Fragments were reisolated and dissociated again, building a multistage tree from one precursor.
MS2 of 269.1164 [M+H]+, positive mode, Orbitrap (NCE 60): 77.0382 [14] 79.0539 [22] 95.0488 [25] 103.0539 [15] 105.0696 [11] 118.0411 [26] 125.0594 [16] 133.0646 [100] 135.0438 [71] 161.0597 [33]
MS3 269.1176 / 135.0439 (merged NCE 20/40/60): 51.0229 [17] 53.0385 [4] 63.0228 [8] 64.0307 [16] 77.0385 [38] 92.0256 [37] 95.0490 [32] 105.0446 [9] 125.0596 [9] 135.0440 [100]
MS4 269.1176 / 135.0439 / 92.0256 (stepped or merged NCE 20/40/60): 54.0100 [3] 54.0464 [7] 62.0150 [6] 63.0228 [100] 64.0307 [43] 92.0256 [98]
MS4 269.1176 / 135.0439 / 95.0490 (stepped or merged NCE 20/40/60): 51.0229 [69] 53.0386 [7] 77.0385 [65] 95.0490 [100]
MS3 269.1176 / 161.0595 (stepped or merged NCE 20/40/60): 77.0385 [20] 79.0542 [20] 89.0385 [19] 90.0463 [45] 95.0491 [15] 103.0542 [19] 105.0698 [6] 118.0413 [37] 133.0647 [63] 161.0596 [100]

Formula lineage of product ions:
C17H17O3+, minus C9H10O gives C8H7O2+, minus C2H3O gives C6H4O+
C17H17O3+, minus C9H10O gives C8H7O2+, minus C2O gives C6H7O+
C17H17O3+, minus C7H8O gives C10H9O2+
FORMULA: C17H16O3
SMILES: COc1ccc(C=CC(=O)c2ccc(OC)cc2)cc1
NAME: 4,4'-Dimethoxychalcone
